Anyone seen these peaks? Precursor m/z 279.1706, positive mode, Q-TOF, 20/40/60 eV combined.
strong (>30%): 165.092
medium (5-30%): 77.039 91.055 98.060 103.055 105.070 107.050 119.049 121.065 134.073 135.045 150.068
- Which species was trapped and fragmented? [M+H]+
- Neutral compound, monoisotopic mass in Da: 278.1630
- Formula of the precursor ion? C15H23N2O3+
- Top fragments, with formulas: 165.092 C10H13O2+; 150.068 C9H10O2+; 98.060 C5H8NO+
- Ion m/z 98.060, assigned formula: C5H8NO+
- From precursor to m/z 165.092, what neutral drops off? C5H10N2O
- Which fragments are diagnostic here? 91.055 = benzyl/tropylium, 77.039 = phenyl
- Molecular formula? C15H22N2O3
- Double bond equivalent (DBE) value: 6
- What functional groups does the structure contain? methoxy; urea; benzene ring; pyrrolidine
- Tentative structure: COc1ccc(C(C)NC(=O)N2CCCC2)cc1OC
